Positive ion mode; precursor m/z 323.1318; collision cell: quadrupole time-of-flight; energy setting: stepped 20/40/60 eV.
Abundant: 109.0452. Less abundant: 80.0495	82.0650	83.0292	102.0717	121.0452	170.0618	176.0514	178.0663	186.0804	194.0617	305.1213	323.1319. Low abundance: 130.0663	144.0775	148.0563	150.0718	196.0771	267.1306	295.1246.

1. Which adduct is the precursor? [M+H]+
2. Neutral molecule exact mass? 322.1241
3. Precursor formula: C15H17F2N4O2+
4. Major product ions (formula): 305.1213 C15H15F2N4O+; 109.0452 C7H6F+; 102.0717 C5H9FN+; 83.0292 C5H4F+; 82.0650 C5H8N+; 80.0495 C5H6N+
5. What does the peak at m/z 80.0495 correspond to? C5H6N+
6. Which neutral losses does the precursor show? H2O (water) to 305.1213
7. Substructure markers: 109.0452 = fluorobenzyl
8. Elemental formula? C15H16F2N4O2
9. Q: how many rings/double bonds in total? 9
10. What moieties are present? amide, alcohol, benzene ring, pyrrolidine, aryl fluoride
11. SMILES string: O=C(c1cn(Cc2cccc(F)c2)nn1)N1CC(F)CC1CO
12. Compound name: [(2S,4S)-4-fluoro-1-{1-[(3-fluorophenyl)methyl]-1H-1,2,3-triazole-4-carbonyl}pyrrolidin-2-yl]methanol
